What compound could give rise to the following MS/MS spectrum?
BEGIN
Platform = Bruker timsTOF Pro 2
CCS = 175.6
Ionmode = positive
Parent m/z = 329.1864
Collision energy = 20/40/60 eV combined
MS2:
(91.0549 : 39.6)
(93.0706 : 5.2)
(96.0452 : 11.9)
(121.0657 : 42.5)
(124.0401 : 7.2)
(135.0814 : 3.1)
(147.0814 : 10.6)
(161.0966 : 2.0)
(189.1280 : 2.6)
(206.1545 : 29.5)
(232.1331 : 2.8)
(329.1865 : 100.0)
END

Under [M+H]+, neutral M equals 329.1864 - 1.0073 = 328.1791 Da.
With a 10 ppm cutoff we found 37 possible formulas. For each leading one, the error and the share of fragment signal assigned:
C19H24N2O3 +1.3 ppm, 100%
C14H25ClN6O +3.9 ppm, 100%
C13H25N6O2P +4.5 ppm, 100%
Tied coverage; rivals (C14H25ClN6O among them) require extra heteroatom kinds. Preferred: C19H24N2O3, +1.3 ppm, RDBE 9.
Fragment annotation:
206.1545 C13H20NO+, loss of C6H5NO2
147.0814 C10H11O+, loss of C9H14N2O2
135.0814 C9H11O+, loss of C10H14N2O2
124.0401 C6H6NO2+, loss of C13H19NO
121.0657 C8H9O+, loss of C11H16N2O2
96.0452 C5H6NO+, loss of C14H19NO2
93.0706 C7H9+, loss of C12H16N2O3
91.0549 C7H7+, loss of C12H18N2O3; benzyl/tropylium
Likely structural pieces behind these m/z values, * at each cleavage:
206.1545 *N1CCCC(Cc2ccccc2OC)C1
135.0814 *C(*)Cc1ccccc1OC
124.0401 *C(=O)Cc1cc(C)on1
121.0657 *Cc1ccccc1OC
The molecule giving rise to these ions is COc1ccccc1CC1CCCN(C(=O)Cc2cc(C)on2)C1 (C19H24N2O3).
